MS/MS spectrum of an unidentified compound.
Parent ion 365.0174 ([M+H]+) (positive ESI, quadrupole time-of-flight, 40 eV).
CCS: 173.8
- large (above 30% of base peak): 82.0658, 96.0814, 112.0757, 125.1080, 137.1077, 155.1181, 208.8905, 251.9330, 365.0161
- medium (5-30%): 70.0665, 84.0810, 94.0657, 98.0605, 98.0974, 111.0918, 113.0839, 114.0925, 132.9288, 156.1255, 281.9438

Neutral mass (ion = [M+H]+): 365.0174 - 1.0073 = 364.0101 Da.
Elemental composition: C12H17BrN2O4S, +2.4 ppm, RDBE 5.
Breaking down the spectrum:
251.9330 C6H7BrNO3S+, loss of C6H11NO
208.8905 C4H2BrO3S+, loss of C8H16N2O
155.1181 C8H15N2O+, loss of C4H3BrO3S
137.1077 C8H13N2+, loss of C4H5BrO4S
125.1080 C7H13N2+, loss of C5H5BrO4S
112.0757 C6H10NO+, loss of C6H8BrNO3S
96.0814 C6H10N+, loss of C6H8BrNO4S
Bond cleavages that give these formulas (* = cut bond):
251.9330 *CCN(*)S(=O)(=O)c1ccc(Br)o1
208.8905 *S(=O)(=O)c1ccc(Br)o1
155.1181 *N1CCOC2CCN(C)CC21
112.0757 *OC1CCN(C)CC1*
Formula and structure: C12H17BrN2O4S; CN1CCC2OCCN(S(=O)(=O)c3ccc(Br)o3)C2C1
